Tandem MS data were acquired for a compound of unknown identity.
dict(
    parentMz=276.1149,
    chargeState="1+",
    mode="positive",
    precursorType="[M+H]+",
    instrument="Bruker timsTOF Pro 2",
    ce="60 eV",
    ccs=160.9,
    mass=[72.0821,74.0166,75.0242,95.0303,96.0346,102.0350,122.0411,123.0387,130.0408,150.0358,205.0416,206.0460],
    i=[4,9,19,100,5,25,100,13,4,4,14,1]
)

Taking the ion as [M+H]+, the neutral mass is 276.1149 - 1.0073 = 275.1076 Da.
10 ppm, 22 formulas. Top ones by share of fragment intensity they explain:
C7H14FN9S -0.2 ppm, 97%
C11H15F2N3O3 -1.9 ppm, 95%
C14H14FN3O2 +2.2 ppm, 95%
Tied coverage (C14H14FN3O2 / C7H14FN9S). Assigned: C14H14FN3O2 | +2.2 ppm | RDBE 9
MS2 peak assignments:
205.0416 C10H6FN2O2+, loss of pyrrolidine (C4H9N)
95.0303 C6H4F+, loss of C8H11N3O2
72.0821 C4H10N+, loss of C10H5FN2O2
The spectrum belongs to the C14H14FN3O2 compound c1(-n2cc(O)c(C(=O)N3CCCC3)n2)ccccc1F.
